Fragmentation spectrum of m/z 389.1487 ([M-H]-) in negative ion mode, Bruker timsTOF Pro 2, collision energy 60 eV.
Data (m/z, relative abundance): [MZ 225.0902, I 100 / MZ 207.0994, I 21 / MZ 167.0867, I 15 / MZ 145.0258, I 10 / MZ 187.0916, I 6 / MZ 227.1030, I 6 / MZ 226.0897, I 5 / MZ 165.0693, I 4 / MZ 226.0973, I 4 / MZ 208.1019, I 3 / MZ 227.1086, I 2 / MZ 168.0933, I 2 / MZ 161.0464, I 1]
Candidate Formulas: C21H21F3N2O2 (+1.2 ppm), C15H32ClO7P (-3.7 ppm), C16H27F4O4P (-6.0 ppm); 120 CHNOPSFCl formulas within 10 ppm
Formula: C21H21F3N2O2
Fragments: 225.0902 C13H12F3-, 207.0994 C13H13F2-, 187.0916 C13H12F-, 167.0867 C13H11-, 165.0693 C13H9-, 145.0258 C7H4F3-
Rdbe: 11
Smiles: NC(=O)c1cccc(NC(=O)C2(c3cccc(C(F)(F)F)c3)CCCCC2)c1
Name: 3-{1-[3-(trifluoromethyl)phenyl]cyclohexaneamido}benzamide
